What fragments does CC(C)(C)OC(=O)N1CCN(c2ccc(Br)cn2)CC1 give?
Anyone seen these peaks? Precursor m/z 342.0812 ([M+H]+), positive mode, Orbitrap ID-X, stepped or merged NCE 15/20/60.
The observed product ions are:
57.070 (12), 70.065 (3), 119.060 (5), 171.976 (2), 173.955 (4), 196.971 (2), 198.987 (100), 225.003 (3), 242.029 (87), 286.019 (64)
